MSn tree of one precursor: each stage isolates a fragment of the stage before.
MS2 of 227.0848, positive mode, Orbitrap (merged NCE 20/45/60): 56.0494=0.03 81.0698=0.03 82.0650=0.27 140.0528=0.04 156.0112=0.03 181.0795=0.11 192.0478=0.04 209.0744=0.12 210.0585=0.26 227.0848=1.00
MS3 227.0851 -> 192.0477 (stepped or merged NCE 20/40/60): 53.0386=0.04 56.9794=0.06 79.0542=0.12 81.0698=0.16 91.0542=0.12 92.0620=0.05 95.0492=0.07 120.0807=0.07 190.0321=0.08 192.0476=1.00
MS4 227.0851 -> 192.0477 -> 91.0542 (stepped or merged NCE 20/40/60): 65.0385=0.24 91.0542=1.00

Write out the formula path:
C10H15N2O2S+ -(H5NO)-> C10H10NOS+
ADDUCT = [M+H]+
FORMULA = C10H14N2O2S
SMILES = O=C(O)c1csc(CC2CCNCC2)n1
